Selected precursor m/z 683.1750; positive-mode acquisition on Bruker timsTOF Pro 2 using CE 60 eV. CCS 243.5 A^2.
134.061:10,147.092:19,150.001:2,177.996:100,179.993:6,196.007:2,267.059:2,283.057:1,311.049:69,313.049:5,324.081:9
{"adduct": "[2M+H]+", "neutral_mass": "341.0834", "formula": "C17H15N3O3S", "smiles": "CNC(=O)c1ccc(C)c(NC(=O)c2csc(-c3ccoc3)n2)c1"}
